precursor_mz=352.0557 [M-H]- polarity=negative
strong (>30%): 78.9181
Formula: C16H20BrNO3
Fragments: 78.9181 Br-
Smiles: CC1(C)CC1C(=O)N(CCC(=O)O)Cc1cccc(Br)c1
Instrument: Bruker timsTOF Pro 2
Collision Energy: 60 eV
Ccs: 187.5
